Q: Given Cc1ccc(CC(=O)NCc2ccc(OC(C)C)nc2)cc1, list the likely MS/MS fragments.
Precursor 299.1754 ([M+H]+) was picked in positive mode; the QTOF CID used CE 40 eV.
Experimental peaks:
    80.050 ... 0.076 C5H6N+
    105.070 ... 0.382 C8H9+
    108.045 ... 1.000 C6H6NO+
    125.072 ... 0.049 C6H9N2O+
    150.092 ... 0.059 C9H12NO+
    257.129 ... 0.089 C15H17N2O2+
CCS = 178.5
